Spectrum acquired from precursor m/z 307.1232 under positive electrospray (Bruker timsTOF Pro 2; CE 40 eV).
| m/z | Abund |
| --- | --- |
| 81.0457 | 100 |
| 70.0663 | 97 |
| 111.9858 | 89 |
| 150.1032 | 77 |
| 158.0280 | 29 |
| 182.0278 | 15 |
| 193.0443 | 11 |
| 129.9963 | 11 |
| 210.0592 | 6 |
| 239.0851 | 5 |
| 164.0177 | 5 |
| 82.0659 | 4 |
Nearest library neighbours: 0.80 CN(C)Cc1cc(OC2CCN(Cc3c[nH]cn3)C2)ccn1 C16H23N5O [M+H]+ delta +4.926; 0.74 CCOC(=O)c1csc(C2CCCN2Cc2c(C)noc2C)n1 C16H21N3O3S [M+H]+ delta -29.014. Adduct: [M+H]+. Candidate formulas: C14H18N4O2S (+2.9 ppm), C13H23ClN2O2S (-3.1 ppm), C11H19F5N2S (-9.8 ppm); 43 CHNOPSFCl formulas within 10 ppm. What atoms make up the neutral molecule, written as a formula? C14H18N4O2S. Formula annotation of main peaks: 111.9858 C4H2NOS+; 81.0457 C4H5N2+; 70.0663 C4H8N+. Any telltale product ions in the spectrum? 70.0663 = pyrrolinium (proline/pyrrolidine immonium). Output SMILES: CCOC(=O)c1csc(C2CCCN2Cc2ncc[nH]2)n1.
